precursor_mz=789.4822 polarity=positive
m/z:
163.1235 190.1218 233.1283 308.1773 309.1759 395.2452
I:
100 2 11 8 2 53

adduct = [2M+H]+
formula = C23H30N4O2
fragments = 395.2452 C23H31N4O2+; 308.1773 C19H22N3O+; 233.1283 C13H17N2O2+; 163.1235 C10H15N2+
smiles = O=C(NCc1ccc(CN2CCOCC2)cc1)N1CCN(c2ccccc2)CC1
instrument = Bruker timsTOF Pro 2
collision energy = 40 eV
ccs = 283.7
